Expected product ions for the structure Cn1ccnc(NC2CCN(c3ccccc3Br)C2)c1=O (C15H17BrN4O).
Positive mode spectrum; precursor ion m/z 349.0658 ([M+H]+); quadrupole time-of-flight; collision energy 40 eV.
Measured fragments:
peaks = [(117.058,22),(144.081,28),(150.067,100),(181.960,23),(183.976,33),(224.007,37)]
